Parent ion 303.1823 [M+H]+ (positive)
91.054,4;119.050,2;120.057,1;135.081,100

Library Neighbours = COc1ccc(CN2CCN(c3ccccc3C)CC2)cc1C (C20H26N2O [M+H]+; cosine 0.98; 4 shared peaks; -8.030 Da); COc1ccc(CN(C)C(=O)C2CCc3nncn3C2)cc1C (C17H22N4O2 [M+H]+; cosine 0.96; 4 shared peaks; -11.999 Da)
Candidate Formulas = C16H22N4O2 (+2.5 ppm), C15H27ClN2O2 (-3.6 ppm), C16H30OS2 (+4.0 ppm), C13H26N4O2S (-8.7 ppm); 16 CHNOPSFCl formulas within 10 ppm
Formula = C16H22N4O2
Fragments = 135.081 C9H11O+, 91.054 C7H7+
Diagnostic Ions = 91.054 = benzyl/tropylium
Smiles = COc1ccc(CNC(=O)NCCCn2ccnc2)cc1C
Instrument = Bruker timsTOF Pro 2
Collision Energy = 40 eV
Ccs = 167.1
